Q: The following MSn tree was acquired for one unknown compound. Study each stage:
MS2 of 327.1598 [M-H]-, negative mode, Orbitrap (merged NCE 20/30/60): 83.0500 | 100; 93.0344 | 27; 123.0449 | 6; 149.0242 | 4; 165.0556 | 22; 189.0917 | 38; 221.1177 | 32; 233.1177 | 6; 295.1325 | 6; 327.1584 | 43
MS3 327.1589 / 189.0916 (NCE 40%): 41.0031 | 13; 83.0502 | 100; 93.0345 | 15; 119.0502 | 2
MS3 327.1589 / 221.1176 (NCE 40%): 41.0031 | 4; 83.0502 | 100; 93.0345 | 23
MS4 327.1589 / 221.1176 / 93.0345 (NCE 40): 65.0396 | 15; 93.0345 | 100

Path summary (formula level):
C20H23O4-, minus C8H10O2 gives C12H13O2-
C20H23O4-, minus C7H6O gives C13H17O3-, minus C7H12O2 gives C6H5O-
- Neutral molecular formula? C20H24O4
- Top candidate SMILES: COC(CCc1ccc(O)cc1)CC(=O)CCc1ccc(O)cc1
- Name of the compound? 1,7-Bis(4-hydroxyphenyl)-5-methoxy-3-heptanone
